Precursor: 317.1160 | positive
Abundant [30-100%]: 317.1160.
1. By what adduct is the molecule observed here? [M+H]+
2. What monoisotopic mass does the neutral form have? 316.1091
3. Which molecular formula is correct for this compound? C16H17ClN4O
4. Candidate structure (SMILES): O=C(NCc1nccc(N2CCCC2)n1)c1cccc(Cl)c1
5. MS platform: Orbitrap ID-X
6. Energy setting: NCE 15
